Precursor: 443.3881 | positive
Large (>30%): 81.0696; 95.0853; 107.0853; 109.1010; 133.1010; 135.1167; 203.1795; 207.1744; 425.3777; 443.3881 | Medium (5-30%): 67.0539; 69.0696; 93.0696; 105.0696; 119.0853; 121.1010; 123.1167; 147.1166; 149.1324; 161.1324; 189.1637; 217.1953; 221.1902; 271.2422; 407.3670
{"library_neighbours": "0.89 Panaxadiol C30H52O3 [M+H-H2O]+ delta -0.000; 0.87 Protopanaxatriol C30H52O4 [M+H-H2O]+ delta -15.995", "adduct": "[M+H-H2O]+", "formula": "C30H52O3", "class": "Triterpenoids", "groups": "alcohol, steroid-type tetracycle, prenyl", "smiles": "CC(C)=CCCC(C)(O)C1CCC2(C)C1C(O)CC1C3(C)CCC(O)C(C)(C)C3CCC12C", "name": "Protopanaxadiol", "instrument": "Orbitrap ID-X", "collision_energy": "stepped or merged NCE 20/30/60"}
